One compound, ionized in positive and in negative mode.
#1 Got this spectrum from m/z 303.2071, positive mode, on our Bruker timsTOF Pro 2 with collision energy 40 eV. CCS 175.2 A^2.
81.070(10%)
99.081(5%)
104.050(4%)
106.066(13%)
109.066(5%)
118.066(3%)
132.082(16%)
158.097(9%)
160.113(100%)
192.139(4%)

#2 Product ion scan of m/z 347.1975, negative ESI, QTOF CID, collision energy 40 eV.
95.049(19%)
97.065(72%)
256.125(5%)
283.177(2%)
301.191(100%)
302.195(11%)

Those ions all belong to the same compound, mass 302.1998 from 303.2071 as [M+H]+, 302.1993 from 347.1975 as [M+HCOO]-.
Q: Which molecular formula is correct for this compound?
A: C18H26N2O2
Q: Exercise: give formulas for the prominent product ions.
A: from the [M+H]+ precursor, 160.113 C11H14N+, 158.097 C11H12N+, 132.082 C9H10N+, 106.066 C7H8N+, 81.070 C6H9+
Q: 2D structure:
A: O=C(NC1CCN(c2ccccc2)CC1)C1(O)CCCCC1
